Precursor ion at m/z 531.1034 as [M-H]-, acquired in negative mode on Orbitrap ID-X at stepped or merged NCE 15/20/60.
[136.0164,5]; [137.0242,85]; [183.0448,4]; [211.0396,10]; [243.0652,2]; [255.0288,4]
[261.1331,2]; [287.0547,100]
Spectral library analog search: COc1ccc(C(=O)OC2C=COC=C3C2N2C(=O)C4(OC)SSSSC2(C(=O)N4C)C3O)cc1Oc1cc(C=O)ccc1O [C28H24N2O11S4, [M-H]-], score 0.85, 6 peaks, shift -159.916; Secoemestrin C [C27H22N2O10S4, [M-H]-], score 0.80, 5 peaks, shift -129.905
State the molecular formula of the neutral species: C27H20N2O10
Molecular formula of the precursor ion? C27H19N2O10-
Identify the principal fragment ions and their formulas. 287.0547 C15H11O6-, 211.0396 C13H7O3-, 183.0448 C12H7O2-, 137.0242 C7H5O3-, 136.0164 C7H4O3-
Candidate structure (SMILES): COc1ccc(C(=O)OC2C=COC=C3C=C4C(=O)N(C)C(=O)C(=O)N4C32)cc1Oc1cc(C=O)ccc1O
Molecule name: Dethiosecoemestrin
Organisms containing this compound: Aspergillus striatus, Aspergillus foveolatus
